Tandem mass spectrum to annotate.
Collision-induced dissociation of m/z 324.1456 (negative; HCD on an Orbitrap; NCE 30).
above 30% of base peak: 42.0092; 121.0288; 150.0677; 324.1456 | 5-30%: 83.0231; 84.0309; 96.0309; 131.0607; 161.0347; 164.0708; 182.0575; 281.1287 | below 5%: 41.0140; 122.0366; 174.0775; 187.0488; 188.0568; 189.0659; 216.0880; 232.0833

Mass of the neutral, [M-H]- basis: 324.1456 + 1.0073 = 325.1529 Da
Entry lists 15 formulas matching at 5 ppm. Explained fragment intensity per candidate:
C16H23NO6 +1.0 ppm, 59%
C17H19N5O2 -3.1 ppm, 98%
C9H21ClFN9O -4.0 ppm, 57%
Flag: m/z 83.0231 has no C16H23NO6-derived formula; C17H19N5O2 gives CHN5-.
C17H19N5O2 was retained as the molecular formula: -3.1 ppm, RDBE 11, best fragment agreement.
With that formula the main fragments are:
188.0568 C8H6N5O-, loss of C9H12O
164.0708 C9H10NO2-, loss of C8H8N4
96.0309 C2H2N5-, loss of C15H16O2
84.0309 CH2N5-, loss of C16H16O2
83.0231 CHN5-, loss of C16H17O2
Cleavage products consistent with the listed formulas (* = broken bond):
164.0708 *NCc1cccc(OCC)c1O*
96.0309 *CNc1nn[nH]n1
84.0309 *Nc1nn[nH]n1
83.0231 *Nc1nn[nH]n1
Final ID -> CCOc1cccc(CNc2nn[nH]n2)c1OCc1ccccc1 | C17H19N5O2
